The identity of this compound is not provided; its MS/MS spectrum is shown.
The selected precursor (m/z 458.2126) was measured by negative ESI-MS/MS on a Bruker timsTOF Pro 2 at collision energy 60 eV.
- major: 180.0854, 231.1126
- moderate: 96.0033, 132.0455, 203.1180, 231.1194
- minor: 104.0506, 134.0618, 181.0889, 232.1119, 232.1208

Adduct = [M+HCOO]-
Formula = C23H31N3O2S
Smiles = c1ccc(CNC(=O)c2ccc(CN3CCCCC3)s2)cc1C(=O)NC(C)CC
Name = N-({3-[(butan-2-yl)carbamoyl]phenyl}methyl)-5-[(piperidin-1-yl)methyl]thiophene-2-carboxamide
